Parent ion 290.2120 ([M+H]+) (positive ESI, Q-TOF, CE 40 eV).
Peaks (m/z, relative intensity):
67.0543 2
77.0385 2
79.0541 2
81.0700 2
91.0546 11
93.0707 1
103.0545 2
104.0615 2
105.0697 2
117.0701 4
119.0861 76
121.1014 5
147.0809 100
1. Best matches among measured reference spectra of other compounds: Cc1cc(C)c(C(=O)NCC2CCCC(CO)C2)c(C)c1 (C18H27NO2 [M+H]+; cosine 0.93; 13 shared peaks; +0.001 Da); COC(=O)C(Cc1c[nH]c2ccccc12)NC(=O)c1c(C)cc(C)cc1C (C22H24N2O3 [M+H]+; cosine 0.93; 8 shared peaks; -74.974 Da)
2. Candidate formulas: C11H27N7S (-0.5 ppm), C18H27NO2 (+1.9 ppm), C11H24FN7O (+7.2 ppm), C15H31NO2S (-9.8 ppm); 6 CHNOPSFCl formulas within 10 ppm
3. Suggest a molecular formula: C18H27NO2
4. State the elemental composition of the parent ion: C18H28NO2+
5. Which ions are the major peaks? 147.0809 C10H11O+; 119.0861 C9H11+; 91.0546 C7H7+
6. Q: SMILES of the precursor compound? Cc1cc(C)c(C(=O)NCCC2CCOC(C)C2)c(C)c1
